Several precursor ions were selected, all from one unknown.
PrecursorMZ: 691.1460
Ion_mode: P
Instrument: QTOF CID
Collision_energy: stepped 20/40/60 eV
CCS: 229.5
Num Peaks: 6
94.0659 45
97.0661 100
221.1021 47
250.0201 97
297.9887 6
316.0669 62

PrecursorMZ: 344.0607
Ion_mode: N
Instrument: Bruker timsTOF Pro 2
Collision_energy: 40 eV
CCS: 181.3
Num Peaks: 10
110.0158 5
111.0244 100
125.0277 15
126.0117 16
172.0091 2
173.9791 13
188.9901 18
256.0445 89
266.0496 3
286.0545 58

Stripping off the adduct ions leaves 345.0694 from 691.1460 as [2M+H]+; 345.0680 from 344.0607 as [M-H]-.
1. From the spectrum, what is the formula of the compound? C14H16FNO6S
2. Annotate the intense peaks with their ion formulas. from the [M-H]- precursor, 286.0545 C12H13FNO4S-, 256.0445 C11H11FNO3S-, 188.9901 C6H4FNO3S-, 173.9791 C6H3FO3S-
3. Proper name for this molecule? 2-(4-{[(5,6-dihydro-2H-pyran-3-yl)methyl]sulfamoyl}-2-fluorophenoxy)acetic acid
4. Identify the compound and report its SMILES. O=C(O)COc1ccc(S(=O)(=O)NCC2=CCCOC2)cc1F
